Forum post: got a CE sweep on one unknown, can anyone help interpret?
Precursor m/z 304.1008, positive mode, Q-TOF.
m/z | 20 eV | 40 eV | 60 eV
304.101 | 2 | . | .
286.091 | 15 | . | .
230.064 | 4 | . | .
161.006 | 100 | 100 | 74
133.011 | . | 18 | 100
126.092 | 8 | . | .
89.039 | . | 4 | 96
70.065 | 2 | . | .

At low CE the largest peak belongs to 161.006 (C9H5OS+); by high CE, 133.011 (C8H5S+) is largest.
Q: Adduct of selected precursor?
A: [M+H]+
Q: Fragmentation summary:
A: 286.091 C16H16NO2S+, 161.006 C9H5OS+, 133.011 C8H5S+
Q: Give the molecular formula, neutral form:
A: C16H17NO3S
Q: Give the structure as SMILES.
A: CC(CN(C(=O)c1cc2ccccc2s1)C1CC1)C(=O)O
